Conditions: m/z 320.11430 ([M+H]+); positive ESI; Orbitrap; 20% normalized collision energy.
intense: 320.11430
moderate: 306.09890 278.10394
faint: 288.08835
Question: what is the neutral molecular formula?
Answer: C17H13N5O2
Question: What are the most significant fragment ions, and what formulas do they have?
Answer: 306.09890 C16H12N5O2+, 278.10394 C15H12N5O+
Question: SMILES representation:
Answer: COC(=O)c1cc2c([nH]c3ccccc32)c(-c2ccnc(N)n2)n1
